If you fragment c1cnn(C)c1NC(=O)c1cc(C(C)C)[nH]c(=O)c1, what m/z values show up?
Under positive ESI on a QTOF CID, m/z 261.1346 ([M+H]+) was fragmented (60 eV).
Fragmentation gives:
[137.0837,23%]|[124.0513,17%] C5H6N3O+|[122.0604,15%] C7H8NO+|[108.0816,18%] C7H10N+|[94.0655,13%] C6H8N+|[93.0578,66%] C6H7N+|[91.0549,73%]|[77.0394,100%]
